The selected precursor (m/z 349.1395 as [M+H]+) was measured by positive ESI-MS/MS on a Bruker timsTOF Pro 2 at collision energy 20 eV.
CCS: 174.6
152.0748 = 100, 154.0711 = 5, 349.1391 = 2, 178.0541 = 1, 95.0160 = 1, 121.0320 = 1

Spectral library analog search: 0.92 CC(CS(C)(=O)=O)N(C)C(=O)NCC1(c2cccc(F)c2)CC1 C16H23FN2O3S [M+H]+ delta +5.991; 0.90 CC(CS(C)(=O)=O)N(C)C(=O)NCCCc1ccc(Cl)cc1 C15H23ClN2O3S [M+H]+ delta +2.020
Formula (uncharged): C15H22F2N2O3S
Q: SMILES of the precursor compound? CC(CNC(=O)N(C)C(C)CS(C)(=O)=O)c1ccc(F)c(F)c1
